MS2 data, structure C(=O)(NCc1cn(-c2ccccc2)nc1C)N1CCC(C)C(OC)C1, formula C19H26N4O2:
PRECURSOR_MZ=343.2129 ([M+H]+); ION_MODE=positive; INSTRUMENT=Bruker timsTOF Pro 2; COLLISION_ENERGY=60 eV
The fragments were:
strong (>30%): 103.0548 130.0657 144.0808 157.0765 [C10H9N2+] 158.0843 [C10H10N2+] 159.0918 [C10H11N2+] 171.0923 [C11H11N2+] 214.0978 [C12H12N3O+]
Collision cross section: 188.3
